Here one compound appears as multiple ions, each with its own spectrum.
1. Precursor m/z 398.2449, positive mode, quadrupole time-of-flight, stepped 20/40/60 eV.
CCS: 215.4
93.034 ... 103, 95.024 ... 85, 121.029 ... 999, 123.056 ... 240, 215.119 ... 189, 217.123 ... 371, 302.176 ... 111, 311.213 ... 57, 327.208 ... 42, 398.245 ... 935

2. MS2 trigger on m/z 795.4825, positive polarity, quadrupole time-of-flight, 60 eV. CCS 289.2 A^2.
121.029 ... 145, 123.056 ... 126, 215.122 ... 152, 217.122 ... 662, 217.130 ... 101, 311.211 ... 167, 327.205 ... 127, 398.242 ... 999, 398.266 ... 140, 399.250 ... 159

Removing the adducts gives 397.2376 from 398.2449 as [M+H]+, 397.2376 from 795.4825 as [2M+H]+.
{"formula": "C23H31N3O3", "fragments": "from the [M+H]+ precursor, 302.176 C18H24NO3+, 217.123 C14H17O2+, 123.056 C6H7N2O+, 121.029 C7H5O2+, 93.034 C6H5O+", "smiles": "CCn1cc(C2CN(C(=O)c3ccc(OCC4CCCCC4)cc3)CCO2)cn1"}
